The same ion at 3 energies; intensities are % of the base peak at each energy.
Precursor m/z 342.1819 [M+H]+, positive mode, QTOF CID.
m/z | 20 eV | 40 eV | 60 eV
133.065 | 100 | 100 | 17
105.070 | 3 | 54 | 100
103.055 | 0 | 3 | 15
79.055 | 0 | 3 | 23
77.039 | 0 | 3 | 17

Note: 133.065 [C9H9O+] is the top peak at low CE, replaced by 105.070 [C8H9+] once the energy is high.
Q: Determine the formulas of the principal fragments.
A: 133.065 C9H9O+, 105.070 C8H9+, 103.055 C8H7+, 77.039 C6H5+
Q: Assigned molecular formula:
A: C19H23N3O3
Q: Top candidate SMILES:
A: Cc1cc(C(=O)N2CCCC(NC(=O)c3c(C)cccc3C)C2)on1
